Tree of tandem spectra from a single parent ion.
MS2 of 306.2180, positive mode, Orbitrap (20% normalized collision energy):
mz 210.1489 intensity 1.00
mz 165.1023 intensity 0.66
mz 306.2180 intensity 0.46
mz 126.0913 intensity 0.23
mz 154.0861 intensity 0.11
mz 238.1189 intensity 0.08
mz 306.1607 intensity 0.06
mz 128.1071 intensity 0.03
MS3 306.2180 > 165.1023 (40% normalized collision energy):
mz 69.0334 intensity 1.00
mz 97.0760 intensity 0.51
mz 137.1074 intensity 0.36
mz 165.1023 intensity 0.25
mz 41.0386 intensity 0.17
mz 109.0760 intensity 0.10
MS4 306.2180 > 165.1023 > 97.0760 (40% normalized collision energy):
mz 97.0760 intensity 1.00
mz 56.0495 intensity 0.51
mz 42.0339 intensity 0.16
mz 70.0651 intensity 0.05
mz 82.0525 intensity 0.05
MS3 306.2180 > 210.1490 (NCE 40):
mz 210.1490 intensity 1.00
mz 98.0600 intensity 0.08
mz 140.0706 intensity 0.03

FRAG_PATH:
C17H28N3O2+ -(C8H15NO)-> C9H13N2O+ -(C4H4O)-> C5H9N2+
C17H28N3O2+ -(C5H8N2)-> C12H20NO2+
Ion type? [M+H]+. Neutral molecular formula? C17H27N3O2. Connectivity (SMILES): Cc1cc(C)n(CCCC(=O)N2CCC3(CCCO3)CC2)n1.
